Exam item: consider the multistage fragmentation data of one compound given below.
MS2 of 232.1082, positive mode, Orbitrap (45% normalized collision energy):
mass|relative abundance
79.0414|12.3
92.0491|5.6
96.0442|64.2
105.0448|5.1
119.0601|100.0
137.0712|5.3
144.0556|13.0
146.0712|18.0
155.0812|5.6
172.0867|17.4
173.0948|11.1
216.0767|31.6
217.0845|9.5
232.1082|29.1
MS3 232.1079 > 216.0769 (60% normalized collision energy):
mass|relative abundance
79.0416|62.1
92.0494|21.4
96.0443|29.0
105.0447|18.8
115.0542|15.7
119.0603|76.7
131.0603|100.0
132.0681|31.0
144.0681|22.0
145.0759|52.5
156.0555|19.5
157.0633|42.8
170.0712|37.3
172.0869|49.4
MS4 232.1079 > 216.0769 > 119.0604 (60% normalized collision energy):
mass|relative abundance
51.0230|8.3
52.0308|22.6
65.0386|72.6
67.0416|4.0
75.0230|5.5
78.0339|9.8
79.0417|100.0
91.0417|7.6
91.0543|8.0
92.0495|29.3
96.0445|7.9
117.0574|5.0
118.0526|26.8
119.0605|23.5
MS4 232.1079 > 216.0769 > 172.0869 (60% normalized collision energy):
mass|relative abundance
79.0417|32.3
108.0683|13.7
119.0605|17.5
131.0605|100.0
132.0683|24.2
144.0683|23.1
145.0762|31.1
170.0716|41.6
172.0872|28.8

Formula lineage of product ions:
C12H14N3O2+ -(CH4)-> C11H10N3O2+ -(C4H3NO2)-> C7H7N2+
C12H14N3O2+ -(CH4)-> C11H10N3O2+ -(CO2)-> C10H10N3+
Give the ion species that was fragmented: [M+H]+. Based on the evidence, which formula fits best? C12H13N3O2. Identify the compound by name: 5-(propan-2-yl)-1-(pyridin-4-yl)-1H-pyrazole-3-carboxylic acid. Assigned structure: CC(C)c1cc(C(=O)O)nn1-c1ccncc1.
